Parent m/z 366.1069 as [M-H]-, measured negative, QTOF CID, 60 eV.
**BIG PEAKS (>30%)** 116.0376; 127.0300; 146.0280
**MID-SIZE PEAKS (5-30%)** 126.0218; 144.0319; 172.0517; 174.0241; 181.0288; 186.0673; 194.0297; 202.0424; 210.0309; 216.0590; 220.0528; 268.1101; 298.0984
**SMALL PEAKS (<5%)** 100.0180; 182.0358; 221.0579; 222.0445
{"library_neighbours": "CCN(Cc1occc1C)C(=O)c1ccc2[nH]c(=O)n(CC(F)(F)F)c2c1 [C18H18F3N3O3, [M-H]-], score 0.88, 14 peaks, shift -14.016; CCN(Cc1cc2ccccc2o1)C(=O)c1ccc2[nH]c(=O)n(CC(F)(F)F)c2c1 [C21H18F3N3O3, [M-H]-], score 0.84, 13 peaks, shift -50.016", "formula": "C17H16F3N3O3", "smiles": "CCN(Cc1ccoc1)C(=O)c1ccc2[nH]c(=O)n(CC(F)(F)F)c2c1"}
